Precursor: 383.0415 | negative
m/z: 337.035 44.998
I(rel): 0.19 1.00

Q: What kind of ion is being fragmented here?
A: [M+HCOO]-
Q: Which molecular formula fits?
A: C16H10ClF3N2O
Q: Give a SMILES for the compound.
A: FC(F)(F)C(=O)c1nc(Cc2ccc(Cl)cc2)n2ccccc12
Q: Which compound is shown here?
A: 1-[3-(4-chlorobenzyl)imidazo[1,5-a]pyridin-1-yl]-2,2,2-trifluoroethanone
Q: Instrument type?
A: Orbitrap ID-X
Q: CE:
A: NCE 15%
